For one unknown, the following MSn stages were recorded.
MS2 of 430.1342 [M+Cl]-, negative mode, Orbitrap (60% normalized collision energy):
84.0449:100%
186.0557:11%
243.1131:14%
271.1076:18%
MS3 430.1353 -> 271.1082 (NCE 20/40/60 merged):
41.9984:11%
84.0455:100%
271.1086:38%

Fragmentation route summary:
C22H22ClFN3O3- -(C7H7ClFN)-> C15H15N2O3-
1. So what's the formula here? C22H22FN3O3
2. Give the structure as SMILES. O=C(Nc1ccc(CN2CCCC2=O)cc1)C1CC(=O)N(c2ccccc2F)C1
